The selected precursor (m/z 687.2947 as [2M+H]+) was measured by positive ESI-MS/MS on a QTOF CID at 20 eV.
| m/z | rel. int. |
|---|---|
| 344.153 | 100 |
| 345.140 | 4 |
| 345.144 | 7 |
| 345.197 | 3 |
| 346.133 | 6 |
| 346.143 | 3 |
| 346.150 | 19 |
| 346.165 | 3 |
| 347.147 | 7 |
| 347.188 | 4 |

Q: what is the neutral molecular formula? C19H22ClN3O. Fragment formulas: 344.153 C19H23ClN3O+.
